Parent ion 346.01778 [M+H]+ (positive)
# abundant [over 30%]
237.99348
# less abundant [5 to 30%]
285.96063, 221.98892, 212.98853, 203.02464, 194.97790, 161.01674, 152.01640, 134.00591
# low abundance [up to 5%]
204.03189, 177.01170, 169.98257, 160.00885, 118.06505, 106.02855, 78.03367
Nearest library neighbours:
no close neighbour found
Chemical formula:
C13H13Cl2N3O2S
Please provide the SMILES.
CC(C)S(=O)(=O)c1ccccc1Nc1nc(Cl)ncc1Cl
Instrument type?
Orbitrap ID-X
Collision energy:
NCE 60%
